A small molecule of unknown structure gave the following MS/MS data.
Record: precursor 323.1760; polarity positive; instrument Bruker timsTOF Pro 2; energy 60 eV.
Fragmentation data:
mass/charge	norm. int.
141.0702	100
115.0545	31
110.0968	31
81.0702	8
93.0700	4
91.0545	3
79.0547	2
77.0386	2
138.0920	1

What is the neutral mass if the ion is [M+H]+? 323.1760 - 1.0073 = 322.1687 Da.
Of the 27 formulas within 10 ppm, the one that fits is C20H22N2O2 (+1.8 ppm, RDBE 11).
Candidate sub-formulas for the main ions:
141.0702 C11H9+, loss of C9H14N2O2
110.0968 C7H12N+, loss of C13H11NO2
93.0700 C7H9+, loss of C13H14N2O2
91.0545 C7H7+, loss of C13H16N2O2; benzyl/tropylium
81.0702 C6H9+, loss of C14H14N2O2
Matched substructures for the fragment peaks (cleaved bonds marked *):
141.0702 *Cc1cccc2ccccc12
110.0968 *N1CC2CCCC2(*)C1
Thus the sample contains rac-(3aR,6aR)-2-[2-(naphthalen-1-yl)acetyl]-octahydrocyclopenta[c]pyrrole-3a-carboxamide (C20H22N2O2), drawn as C1CCC2CN(C(=O)Cc3cccc4ccccc34)CC12C(N)=O.
